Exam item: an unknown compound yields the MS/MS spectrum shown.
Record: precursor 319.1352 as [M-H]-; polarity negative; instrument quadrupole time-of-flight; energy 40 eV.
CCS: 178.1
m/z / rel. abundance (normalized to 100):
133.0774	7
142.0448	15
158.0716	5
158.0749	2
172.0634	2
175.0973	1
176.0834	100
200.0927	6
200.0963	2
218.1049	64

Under [M-H]-, neutral M equals 319.1352 + 1.0073 = 320.1425 Da.
formula_candidates=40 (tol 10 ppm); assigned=C14H20N6OS; error=+1.7 ppm; rdbe=8
With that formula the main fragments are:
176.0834 C9H10N3O-, loss of C5H9N3S
158.0716 C9H8N3-, loss of C5H11N3OS
142.0448 C5H8N3S-, loss of C9H11N3O
133.0774 C8H9N2-, loss of C6H10N4OS
Taken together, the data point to CC(C)c1nsc(NCC2CCn3ncc(C(N)=O)c3C2)n1 (C14H20N6OS).
